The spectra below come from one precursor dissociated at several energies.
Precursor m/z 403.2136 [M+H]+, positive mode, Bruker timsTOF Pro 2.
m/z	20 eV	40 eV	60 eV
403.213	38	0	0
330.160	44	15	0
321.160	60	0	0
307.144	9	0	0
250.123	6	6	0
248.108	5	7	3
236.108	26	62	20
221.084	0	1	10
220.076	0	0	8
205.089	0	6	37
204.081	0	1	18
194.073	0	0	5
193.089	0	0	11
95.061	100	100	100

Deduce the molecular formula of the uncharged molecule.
C24H26N4O2
Give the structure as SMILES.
COc1ccc(-c2[nH]c3ccccc3c2CCC(=O)N(C)Cc2cnn(C)c2)cc1
